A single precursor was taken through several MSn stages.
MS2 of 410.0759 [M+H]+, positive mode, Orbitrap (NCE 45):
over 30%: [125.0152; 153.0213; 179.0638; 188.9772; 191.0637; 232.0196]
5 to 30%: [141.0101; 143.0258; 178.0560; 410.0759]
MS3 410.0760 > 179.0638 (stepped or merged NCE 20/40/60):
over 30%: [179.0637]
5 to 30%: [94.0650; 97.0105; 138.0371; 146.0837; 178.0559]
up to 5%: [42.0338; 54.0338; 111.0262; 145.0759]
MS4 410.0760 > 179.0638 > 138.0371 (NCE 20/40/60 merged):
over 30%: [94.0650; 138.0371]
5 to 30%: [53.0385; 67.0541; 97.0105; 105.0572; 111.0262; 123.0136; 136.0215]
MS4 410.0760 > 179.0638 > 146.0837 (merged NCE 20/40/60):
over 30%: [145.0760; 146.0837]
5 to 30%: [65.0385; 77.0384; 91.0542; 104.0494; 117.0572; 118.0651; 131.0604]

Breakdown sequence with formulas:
C18H21ClN3O2S2+ -(C9H10ClNO2S)-> C9H11N2S+ -(C2H3N)-> C7H8NS+
C18H21ClN3O2S2+ -(C9H10ClNO2S)-> C9H11N2S+ -(HS)-> C9H10N2+
{"formula": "C18H20ClN3O2S2", "smiles": "Cc1nn(CCNS(=O)(=O)c2cccc(Cl)c2C)c(C)c1-c1ccsc1"}
